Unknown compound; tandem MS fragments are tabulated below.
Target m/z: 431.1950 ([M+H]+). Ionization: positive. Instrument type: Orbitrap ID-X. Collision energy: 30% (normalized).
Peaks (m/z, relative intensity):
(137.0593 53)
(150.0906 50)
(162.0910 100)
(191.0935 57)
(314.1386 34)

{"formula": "C26H26N2O4", "smiles": "COc1ccc(OCC(=O)NCC(c2ccc(OC)cc2)c2c[nH]c3ccccc23)cc1"}
